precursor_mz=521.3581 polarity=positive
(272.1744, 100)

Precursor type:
[2M+Na]+
Molecular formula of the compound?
C14H23N3O
MS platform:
Bruker timsTOF Pro 2
Collision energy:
40 eV
CCS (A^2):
236.3
